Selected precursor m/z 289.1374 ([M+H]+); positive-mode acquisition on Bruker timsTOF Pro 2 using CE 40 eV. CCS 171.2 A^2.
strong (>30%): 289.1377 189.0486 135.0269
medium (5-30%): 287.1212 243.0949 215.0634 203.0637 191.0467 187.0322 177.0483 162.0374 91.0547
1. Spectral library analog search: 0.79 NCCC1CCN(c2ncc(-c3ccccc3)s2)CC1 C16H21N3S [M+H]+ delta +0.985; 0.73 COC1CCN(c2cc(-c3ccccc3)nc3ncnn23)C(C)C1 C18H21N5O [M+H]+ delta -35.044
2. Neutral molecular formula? C16H20N2OS
3. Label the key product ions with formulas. 203.0637 C11H11N2S+; 189.0486 C10H9N2S+; 177.0483 C9H9N2S+; 162.0374 C9H8NS+; 91.0547 C7H7+
4. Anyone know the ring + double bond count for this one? 8
5. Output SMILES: OCCC1CCN(c2ncc(-c3ccccc3)s2)CC1
